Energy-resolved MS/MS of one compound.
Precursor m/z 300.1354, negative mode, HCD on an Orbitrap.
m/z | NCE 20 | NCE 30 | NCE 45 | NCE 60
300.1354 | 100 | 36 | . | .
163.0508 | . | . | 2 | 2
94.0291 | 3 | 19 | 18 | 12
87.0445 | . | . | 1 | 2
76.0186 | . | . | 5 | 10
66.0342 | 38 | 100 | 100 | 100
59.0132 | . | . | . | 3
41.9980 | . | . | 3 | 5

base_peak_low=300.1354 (C16H18N3O3-); base_peak_high=66.0342 (C4H4N-)
Adduct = [M-H]-
Formula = C16H19N3O3
Smiles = O=C(NCCn1cccc1)c1ccc(OC2CCOC2)nc1
